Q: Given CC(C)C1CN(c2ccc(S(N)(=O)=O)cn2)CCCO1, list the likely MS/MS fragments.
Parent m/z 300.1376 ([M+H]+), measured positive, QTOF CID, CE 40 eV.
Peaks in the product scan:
93.0453  3
105.0453  3
119.0605  5
120.0686  7
133.0766  3
134.0844  6
157.0070  5
186.0335  79
198.0332  3
200.0490  100
214.0649  16
300.1378  4
Ion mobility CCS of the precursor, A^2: 173.2
